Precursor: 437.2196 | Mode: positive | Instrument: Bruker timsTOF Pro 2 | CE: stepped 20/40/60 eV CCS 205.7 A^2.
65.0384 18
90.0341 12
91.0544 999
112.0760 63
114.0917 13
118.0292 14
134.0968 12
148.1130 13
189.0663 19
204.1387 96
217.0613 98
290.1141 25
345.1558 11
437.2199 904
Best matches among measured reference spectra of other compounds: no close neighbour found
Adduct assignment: [M+H]+
neutral_monoisotopic_mass: 436.2111
Empirical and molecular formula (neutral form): C24H28N4O4
Notable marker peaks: 91.0544 = benzyl/tropylium
Can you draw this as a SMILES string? COCc1nnc(-c2cccc(C(=O)NCC3CN(Cc4ccccc4)CCCO3)c2)o1
Q: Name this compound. N-[(4-benzyl-1,4-oxazepan-2-yl)methyl]-3-[5-(methoxymethyl)-1,3,4-oxadiazol-2-yl]benzamide
